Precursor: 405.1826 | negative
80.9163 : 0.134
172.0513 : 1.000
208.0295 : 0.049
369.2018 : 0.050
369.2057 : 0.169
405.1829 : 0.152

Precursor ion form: [M+Cl]-
Which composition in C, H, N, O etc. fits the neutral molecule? C19H26N6O2
Deduced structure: CCN1CCN(C2CCN(C(=O)Nc3ccc(C)c4cn[nH]c34)CC2)C1=O
Instrument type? Orbitrap ID-X
CE: stepped or merged NCE 15/20/60
